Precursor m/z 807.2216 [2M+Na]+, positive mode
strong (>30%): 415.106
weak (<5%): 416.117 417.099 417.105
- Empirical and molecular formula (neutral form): C17H20N4O5S
- MS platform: Bruker timsTOF Pro 2
- CE: 60 eV
- Collision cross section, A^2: 286.4
